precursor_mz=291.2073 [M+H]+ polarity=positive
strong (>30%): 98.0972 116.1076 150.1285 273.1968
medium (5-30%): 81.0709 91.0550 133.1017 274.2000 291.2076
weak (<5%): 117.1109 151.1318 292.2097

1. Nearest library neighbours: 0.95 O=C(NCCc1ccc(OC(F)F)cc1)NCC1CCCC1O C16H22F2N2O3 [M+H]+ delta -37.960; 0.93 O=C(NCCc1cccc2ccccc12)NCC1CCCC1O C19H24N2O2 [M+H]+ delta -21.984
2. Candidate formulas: C17H26N2O2 (+2.1 ppm), C15H31O3P (-3.6 ppm), C12H27ClN6 (+5.0 ppm), C10H23FN8O (+7.4 ppm); 8 CHNOPSFCl formulas within 10 ppm
3. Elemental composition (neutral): C17H26N2O2
4. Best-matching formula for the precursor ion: C17H27N2O2+
5. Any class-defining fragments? 91.0550 = benzyl/tropylium
6. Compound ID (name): 3-[(3-hydroxycyclopentyl)methyl]-1-(2-phenylbutyl)urea
7. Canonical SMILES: CCC(CNC(=O)NCC1CCC(O)C1)c1ccccc1
8. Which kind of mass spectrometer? Bruker timsTOF Pro 2
9. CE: 20 eV
10. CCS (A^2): 169.4
